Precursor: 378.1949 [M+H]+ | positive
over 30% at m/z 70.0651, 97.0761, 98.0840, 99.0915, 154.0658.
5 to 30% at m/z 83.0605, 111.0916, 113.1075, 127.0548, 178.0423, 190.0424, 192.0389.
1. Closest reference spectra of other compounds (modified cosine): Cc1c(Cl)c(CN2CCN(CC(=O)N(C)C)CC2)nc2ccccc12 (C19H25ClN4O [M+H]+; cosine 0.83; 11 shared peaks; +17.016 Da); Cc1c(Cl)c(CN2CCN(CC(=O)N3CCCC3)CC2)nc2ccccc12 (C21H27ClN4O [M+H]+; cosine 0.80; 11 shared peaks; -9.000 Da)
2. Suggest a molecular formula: C20H28ClN3O2
3. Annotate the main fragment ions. 154.0658 C11H8N+, 99.0915 C5H11N2+, 98.0840 C5H10N2+, 97.0761 C5H9N2+, 70.0651 C4H8N+
4. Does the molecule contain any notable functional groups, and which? alcohol, tertiary amine, benzene ring, pyridine, piperazine, aryl chloride
5. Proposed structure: CCOCC(O)CN1CCN(Cc2nc3ccccc3c(C)c2Cl)CC1
6. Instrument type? Bruker timsTOF Pro 2
7. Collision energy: 60 eV
8. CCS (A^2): 197.2
